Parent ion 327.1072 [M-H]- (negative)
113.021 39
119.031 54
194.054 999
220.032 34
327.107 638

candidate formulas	C9H21N4O7P (-0.9 ppm), C17H14F2N4O (+2.8 ppm), C19H20O3S (+3.5 ppm); 59 CHNOPSFCl formulas within 10 ppm
formula	C17H14F2N4O
fragments	220.032 C10H4F2N3O-, 194.054 C9H6F2N3-, 113.021 C6H3F2-
groups	amide; benzene ring; pyridine; pyrazole; aryl fluoride
smiles	c1(F)cccc(-c2cc(NC(=O)CCc3cccnc3)[nH]n2)c1F
instrument	Bruker timsTOF Pro 2
collision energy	20/40/60 eV combined
ccs	179.0
